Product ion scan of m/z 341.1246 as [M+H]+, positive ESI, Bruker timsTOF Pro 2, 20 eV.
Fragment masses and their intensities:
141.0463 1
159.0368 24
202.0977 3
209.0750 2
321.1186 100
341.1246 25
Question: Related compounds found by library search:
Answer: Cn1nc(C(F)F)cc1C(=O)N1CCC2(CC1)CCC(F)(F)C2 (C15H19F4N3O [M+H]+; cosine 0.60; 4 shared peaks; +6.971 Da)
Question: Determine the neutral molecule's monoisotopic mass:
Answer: 340.1169
Question: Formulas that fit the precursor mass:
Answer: C13H21FO9 (+1.1 ppm), C15H18F2N4OS (+1.1 ppm), C14H25FO4S2 (-1.5 ppm), C14H20ClF3N2O2 (+2.3 ppm), C11H17N8O3P (+3.5 ppm); 73 CHNOPSFCl formulas within 10 ppm
Question: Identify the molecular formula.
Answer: C15H18F2N4OS
Question: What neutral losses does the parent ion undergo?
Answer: FH (hydrogen fluoride) to 321.1186
Question: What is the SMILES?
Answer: n1cc(C)sc1C1CCN(C(=O)c2cnn(C)c2C(F)F)CC1
